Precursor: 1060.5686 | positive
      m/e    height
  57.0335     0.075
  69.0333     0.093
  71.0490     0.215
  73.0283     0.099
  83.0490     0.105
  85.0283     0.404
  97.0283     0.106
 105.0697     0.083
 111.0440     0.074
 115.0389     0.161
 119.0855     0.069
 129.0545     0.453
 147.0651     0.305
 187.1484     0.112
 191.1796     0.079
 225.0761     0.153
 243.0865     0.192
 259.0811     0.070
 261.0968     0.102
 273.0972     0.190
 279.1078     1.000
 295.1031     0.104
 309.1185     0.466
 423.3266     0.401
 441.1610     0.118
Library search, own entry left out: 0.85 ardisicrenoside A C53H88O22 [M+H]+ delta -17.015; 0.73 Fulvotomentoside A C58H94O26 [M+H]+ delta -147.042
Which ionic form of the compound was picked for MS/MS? [M+NH4]+
What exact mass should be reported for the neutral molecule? 1042.5349
So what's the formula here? C52H82O21
Parent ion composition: C52H86NO21+
Rings/DBs: 12
What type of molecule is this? Prenol lipids / Terpene glycosides
Deduced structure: C=C1CCC2(C(=O)OC3OC(CO)C(O)C(O)C3O)CCC3(C)C(=CCC4C5(C)CCC(OC6OC(CO)C(OC7OC(C)C(O)C(O)C7O)C(OC7OCC(O)C(O)C7O)C6O)C(C)(C)C5CCC43C)C2C1
Which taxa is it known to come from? Euptelea polyandra
Instrument: Orbitrap ID-X, MSn scans merged into one pseudo-MS2
Energy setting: stepped or merged NCE 15/20/40/60
